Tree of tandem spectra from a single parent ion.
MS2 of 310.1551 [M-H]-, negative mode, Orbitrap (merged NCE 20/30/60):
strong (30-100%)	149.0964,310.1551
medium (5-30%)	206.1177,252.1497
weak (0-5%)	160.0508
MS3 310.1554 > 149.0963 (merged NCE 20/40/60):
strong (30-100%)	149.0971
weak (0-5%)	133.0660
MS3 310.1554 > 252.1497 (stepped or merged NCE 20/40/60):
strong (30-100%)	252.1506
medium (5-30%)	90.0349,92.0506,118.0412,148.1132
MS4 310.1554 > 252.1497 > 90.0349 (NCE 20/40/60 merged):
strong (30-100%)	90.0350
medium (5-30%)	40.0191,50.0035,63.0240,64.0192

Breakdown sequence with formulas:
C18H20N3O2- -(C8H7N3O)-> C10H13O-
C18H20N3O2- -(C2H2O2)-> C16H18N3- -(C10H14N2)-> C6H4N-
{"formula": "C18H21N3O2", "smiles": "CC(C)(C)c1ccccc1OCC(=O)NN=Cc1ccncc1"}
